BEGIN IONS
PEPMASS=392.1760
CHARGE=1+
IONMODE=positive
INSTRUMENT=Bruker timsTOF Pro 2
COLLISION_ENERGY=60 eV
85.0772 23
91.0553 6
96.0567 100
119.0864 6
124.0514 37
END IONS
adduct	[M+H]+
formula	C18H25N5O3S
fragments	124.0514 C5H6N3O+; 96.0567 C4H6N3+; 85.0772 C4H9N2+
groups	amide; sulfonamide; benzene ring; piperazine
smiles	CC(C)c1ccc(S(=O)(=O)N2CCN(C(=O)CCc3nnc[nH]3)CC2)cc1
